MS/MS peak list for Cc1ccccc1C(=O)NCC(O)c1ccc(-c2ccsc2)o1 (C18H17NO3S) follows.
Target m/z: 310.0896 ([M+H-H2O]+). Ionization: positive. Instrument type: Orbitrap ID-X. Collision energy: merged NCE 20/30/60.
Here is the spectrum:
119.0488   100 (C8H7O+), 91.0542   35 (C7H7+), 109.0648   11, 225.0901   4
